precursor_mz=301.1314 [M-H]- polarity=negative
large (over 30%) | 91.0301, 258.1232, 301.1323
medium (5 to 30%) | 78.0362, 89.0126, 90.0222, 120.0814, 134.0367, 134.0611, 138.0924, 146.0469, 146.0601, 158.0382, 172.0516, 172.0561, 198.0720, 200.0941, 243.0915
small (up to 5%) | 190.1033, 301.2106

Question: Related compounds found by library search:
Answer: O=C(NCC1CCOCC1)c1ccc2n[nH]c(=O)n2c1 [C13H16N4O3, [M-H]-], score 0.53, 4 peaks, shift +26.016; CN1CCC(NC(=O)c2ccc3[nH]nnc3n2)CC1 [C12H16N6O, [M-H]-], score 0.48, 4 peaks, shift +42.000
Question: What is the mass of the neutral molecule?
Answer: 302.1379
Question: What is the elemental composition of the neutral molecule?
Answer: C15H18N4O3
Question: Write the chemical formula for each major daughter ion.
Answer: 243.0915 C12H11N4O2-, 134.0367 C6H4N3O-, 78.0362 C5H4N-
Question: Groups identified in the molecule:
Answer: amide, pyridine, morpholine
Question: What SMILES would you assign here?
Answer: O=C(c1ccc2n[nH]c(=O)n2c1)N1CCOCC1CC1CC1
Question: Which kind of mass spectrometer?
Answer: Bruker timsTOF Pro 2
Question: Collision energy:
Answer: 40 eV
Question: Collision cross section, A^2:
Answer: 260.9
